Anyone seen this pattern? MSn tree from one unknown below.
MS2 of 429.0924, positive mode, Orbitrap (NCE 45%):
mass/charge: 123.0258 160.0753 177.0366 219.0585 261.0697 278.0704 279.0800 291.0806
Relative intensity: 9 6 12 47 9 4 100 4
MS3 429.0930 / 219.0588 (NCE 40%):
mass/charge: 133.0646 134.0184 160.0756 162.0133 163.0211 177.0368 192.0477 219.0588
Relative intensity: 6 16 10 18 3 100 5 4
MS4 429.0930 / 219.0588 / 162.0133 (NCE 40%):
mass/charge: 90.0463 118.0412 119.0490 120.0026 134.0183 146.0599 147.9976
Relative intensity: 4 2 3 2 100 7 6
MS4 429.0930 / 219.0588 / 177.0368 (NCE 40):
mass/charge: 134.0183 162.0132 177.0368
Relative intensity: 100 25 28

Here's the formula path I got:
C21H21N2O4S2+, minus C10H10O3S gives C11H11N2OS+, minus CH2N2 gives C10H9OS+
In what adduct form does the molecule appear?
[M+H]+
Molecular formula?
C21H20N2O4S2
Give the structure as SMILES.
COc1ccc(-c2nc(NC(=O)CSc3ccccc3)sc2CCC(=O)O)cc1
